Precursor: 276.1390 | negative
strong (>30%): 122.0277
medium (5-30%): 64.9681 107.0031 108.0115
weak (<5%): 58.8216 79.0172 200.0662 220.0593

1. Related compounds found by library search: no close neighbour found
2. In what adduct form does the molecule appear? [M-H]-
3. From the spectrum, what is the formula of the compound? C11H23N3O3S
4. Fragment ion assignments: 122.0277 C3H8NO2S-, 108.0115 C2H6NO2S-, 107.0031 C2H5NO2S-
5. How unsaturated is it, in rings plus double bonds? 2
6. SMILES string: O=S(=O)(CCNC(=O)N(C)CC1CCC1)NCC
7. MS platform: Bruker timsTOF Pro 2
8. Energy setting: 40 eV
9. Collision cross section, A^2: 173.6
